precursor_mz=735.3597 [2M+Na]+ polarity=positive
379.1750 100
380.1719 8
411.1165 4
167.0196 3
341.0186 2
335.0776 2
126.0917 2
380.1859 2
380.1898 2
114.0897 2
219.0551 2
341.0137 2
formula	C19H24N4O3
fragments	379.1750 C19H24N4NaO3+
smiles	CC1(NC(=O)CC2CCOC2)CCN(C(=O)c2cc3cccnc3[nH]2)C1
instrument	Bruker timsTOF Pro 2
collision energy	60 eV
ccs	251.9
